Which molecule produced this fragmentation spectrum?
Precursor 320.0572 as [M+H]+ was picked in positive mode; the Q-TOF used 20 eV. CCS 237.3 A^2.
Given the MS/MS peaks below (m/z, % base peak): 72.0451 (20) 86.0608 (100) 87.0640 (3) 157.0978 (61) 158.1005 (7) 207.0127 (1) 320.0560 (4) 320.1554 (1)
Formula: C12H15Cl2N3O3. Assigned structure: C(COc1ncc(Cl)cc1Cl)NC(=O)C1COCCN1. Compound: N-{2-[(3,5-dichloropyridin-2-yl)oxy]ethyl}morpholine-3-carboxamide.
